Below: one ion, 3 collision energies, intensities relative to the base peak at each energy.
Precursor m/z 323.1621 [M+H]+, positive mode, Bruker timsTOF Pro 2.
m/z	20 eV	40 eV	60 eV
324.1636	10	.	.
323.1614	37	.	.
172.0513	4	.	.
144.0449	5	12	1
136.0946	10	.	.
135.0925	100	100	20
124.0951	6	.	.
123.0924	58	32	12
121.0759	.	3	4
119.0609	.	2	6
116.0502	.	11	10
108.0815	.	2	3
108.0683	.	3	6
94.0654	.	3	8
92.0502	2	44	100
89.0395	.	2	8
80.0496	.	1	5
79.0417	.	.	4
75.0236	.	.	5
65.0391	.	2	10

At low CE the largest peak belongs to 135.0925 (C8H11N2+); by high CE, 92.0502 (C6H6N+) is largest.
Q: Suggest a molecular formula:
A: C17H18N6O
Q: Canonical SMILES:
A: c1cnnn1-c1cccc(C(=O)NCc2cccnc2N(C)C)c1
Q: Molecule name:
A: N-{[2-(dimethylamino)pyridin-3-yl]methyl}-3-(1H-1,2,3-triazol-1-yl)benzamide
